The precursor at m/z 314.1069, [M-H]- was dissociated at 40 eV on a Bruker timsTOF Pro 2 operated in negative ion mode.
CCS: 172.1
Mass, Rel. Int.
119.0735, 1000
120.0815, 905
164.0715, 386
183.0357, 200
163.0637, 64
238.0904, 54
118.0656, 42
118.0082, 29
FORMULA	C14H21NO5S
SMILES	COC(C)(C)CS(=O)(=O)Nc1cc(C)c(C)cc1C(=O)O
